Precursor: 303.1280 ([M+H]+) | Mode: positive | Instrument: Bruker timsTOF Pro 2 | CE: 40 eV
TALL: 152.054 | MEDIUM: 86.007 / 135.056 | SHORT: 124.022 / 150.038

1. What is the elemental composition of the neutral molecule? C15H18N4OS
2. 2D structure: O=C(NC1(c2nccs2)CCCC1)c1cc(C2CC2)[nH]n1
